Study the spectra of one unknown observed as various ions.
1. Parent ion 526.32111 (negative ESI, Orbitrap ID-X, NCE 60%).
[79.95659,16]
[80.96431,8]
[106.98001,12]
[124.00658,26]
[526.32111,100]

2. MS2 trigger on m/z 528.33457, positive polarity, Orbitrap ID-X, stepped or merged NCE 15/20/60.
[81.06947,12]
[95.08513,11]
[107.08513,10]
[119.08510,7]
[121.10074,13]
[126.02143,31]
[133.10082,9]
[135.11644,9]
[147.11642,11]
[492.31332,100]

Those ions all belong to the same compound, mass 527.3284 from 526.32111 as [M-H]-, 527.3273 from 528.33457 as [M+H]+.
Question: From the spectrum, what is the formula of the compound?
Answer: C28H49NO6S
Question: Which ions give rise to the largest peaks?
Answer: from the [M-H]- precursor, 124.00658 C2H6NO3S-; 106.98001 C2H3O3S-; 80.96431 HO3S-; 79.95659 O3S-
Question: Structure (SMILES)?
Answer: N(CCS(=O)(=O)O)C(=O)CCC(C)C1CCC2C3C(O)C(CC)C4CC(O)CCC4(C)C3CCC12C
Question: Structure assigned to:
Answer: Tauro-Obeticholic acid
